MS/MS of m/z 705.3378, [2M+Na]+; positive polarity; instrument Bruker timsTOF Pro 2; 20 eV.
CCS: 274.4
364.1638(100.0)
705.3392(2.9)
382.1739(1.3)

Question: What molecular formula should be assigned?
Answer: C19H23N3O3
Question: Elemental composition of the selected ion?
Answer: C38H46N6NaO6+
Question: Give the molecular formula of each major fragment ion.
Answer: 364.1638 C19H23N3NaO3+
Question: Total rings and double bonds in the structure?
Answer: 10
